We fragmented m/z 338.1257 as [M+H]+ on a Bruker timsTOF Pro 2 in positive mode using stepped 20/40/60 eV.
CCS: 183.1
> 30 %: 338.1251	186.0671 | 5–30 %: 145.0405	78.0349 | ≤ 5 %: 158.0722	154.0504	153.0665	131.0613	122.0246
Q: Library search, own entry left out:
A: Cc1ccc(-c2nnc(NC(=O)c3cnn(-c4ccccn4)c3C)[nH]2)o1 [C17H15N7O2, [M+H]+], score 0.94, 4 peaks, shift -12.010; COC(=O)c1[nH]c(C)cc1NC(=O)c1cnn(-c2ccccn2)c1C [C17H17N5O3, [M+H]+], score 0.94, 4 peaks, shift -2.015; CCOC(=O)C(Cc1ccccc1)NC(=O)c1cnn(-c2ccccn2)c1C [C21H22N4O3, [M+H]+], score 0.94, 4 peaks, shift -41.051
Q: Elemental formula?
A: C17H15N5O3
Q: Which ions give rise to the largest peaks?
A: 186.0671 C10H8N3O+, 78.0349 C5H4N+
Q: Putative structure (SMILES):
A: COC(=O)c1cnccc1NC(=O)c1cnn(-c2ccccn2)c1C
